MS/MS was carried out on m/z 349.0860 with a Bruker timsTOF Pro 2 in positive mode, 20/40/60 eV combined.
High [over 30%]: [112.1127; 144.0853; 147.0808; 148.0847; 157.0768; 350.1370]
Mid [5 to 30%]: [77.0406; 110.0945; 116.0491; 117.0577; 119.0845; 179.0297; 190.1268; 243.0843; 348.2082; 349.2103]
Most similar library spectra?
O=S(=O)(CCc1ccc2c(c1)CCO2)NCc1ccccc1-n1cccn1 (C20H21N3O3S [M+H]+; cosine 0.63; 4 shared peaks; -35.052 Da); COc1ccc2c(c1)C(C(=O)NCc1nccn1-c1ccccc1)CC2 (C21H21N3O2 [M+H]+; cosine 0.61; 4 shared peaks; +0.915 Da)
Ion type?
[M+H]+
Computed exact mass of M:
348.0780
Formulas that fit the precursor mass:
C12H23F2O3PS2 (-2.0 ppm), C16H16N2O5S (+2.1 ppm), C19H21ClS2 (+4.0 ppm), C22H9FN4 (-6.9 ppm), C14H15F3N2O3S (+9.1 ppm); 113 CHNOPSFCl formulas within 10 ppm
Formula:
C16H16N2O5S
Determine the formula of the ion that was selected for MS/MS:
C16H17N2O5S+
List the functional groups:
ester, amide, lactam, methoxy, furan, thiophene
Which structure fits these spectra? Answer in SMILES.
COC(=O)c1ccsc1N1CCC(NC(=O)c2ccoc2C)C1=O
